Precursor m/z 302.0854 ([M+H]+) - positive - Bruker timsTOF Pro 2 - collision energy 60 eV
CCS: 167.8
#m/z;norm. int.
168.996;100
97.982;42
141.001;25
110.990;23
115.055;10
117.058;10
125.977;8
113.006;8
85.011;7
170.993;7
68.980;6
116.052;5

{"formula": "C16H15NO3S", "fragments": "168.996 C7H5O3S+; 141.001 C6H5O2S+; 97.982 C4H2OS+", "smiles": "COC(=O)c1ccc(C(=O)N2c3ccccc3CC2C)s1"}
